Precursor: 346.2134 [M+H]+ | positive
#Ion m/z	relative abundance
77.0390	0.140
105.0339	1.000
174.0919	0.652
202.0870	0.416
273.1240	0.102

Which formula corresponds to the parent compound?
C19H27N3O3
Precursor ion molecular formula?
C19H28N3O3+
Losses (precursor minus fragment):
C4H11N (diethylamine) to 273.1240
Top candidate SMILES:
CCN(CC)C(=O)CN(C)C(=O)C1CCCN1C(=O)c1ccccc1
Instrument:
Bruker timsTOF Pro 2
CE:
stepped 20/40/60 eV
CCS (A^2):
182.8
